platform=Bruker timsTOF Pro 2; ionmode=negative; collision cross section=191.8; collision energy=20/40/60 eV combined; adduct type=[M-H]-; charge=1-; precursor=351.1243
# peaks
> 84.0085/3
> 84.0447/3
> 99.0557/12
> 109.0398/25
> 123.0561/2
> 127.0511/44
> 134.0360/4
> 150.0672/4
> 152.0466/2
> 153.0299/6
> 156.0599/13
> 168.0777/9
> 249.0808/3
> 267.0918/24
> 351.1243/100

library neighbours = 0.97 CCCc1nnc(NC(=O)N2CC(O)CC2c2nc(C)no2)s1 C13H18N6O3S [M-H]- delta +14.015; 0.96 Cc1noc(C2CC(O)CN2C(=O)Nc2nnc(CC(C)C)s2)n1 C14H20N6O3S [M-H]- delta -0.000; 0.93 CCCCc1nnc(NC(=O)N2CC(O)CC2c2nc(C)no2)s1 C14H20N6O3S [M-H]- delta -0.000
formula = C14H20N6O3S
fragments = 267.0918 C11H15N4O2S-; 168.0777 C7H10N3O2-; 156.0599 C6H10N3S-; 150.0672 C7H8N3O-; 134.0360 C6H4N3O-; 127.0511 C5H7N2O2-; 109.0398 C5H5N2O-; 99.0557 C4H7N2O-
smiles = Cc1noc(C2CC(O)CN2C(=O)Nc2nnc(C(C)(C)C)s2)n1
